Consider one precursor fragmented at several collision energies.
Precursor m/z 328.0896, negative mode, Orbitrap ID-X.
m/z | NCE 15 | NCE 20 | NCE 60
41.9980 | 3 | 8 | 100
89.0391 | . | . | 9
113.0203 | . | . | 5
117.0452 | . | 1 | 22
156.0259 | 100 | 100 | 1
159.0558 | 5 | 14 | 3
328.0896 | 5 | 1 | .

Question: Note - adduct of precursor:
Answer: [M-H]-
Question: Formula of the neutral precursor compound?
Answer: C17H13F2N3O2
Question: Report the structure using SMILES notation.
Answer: O=C(NCCc1nnc(-c2ccccc2)o1)c1ccc(F)c(F)c1
